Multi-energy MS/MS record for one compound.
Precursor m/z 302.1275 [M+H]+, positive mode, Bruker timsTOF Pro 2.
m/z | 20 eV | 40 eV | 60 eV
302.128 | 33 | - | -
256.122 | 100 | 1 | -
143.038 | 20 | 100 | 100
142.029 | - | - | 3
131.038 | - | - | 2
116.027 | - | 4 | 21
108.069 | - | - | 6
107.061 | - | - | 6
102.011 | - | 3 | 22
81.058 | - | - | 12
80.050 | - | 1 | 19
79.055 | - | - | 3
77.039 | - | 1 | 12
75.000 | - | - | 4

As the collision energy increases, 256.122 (C12H19ClN3O+) gives way to 143.038 (C6H8ClN2+) as the dominant ion.
Fragment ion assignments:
256.122 C12H19ClN3O+, 143.038 C6H8ClN2+, 81.058 C5H7N+, 80.050 C5H6N+, 77.039 C6H5+
Q: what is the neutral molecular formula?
C13H20ClN3O3
Proposed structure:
Cc1nn(CC(=O)NC(CC(C)C)C(=O)O)c(C)c1Cl
What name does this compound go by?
(2R)-2-[2-(4-chloro-3,5-dimethyl-1H-pyrazol-1-yl)acetamido]-4-methylpentanoic acid
